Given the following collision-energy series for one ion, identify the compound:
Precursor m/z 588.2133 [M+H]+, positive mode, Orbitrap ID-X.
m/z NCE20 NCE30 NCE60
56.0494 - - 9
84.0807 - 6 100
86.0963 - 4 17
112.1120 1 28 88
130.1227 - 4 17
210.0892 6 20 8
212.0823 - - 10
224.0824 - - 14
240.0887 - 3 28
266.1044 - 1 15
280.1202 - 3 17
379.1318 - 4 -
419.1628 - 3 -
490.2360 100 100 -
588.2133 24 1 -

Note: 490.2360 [C26H29FN7O2+] is the top peak at low CE, replaced by 84.0807 [C5H10N+] once the energy is high.
1. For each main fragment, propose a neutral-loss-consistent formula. 490.2360 C26H29FN7O2+, 210.0892 C7H17NO4P+, 130.1227 C7H16NO+, 112.1120 C7H14N+, 86.0963 C5H12N+, 84.0807 C5H10N+
2. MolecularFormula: C26H31FN7O6P
3. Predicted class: Diazanaphthalenes / Benzodiazines
4. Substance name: Barasertib
5. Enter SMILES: O(CCN(CC)CCCOc1ccc2c(Nc3cc(CC(=O)Nc4cccc(F)c4)[nH]n3)ncnc2c1)P(=O)(O)O
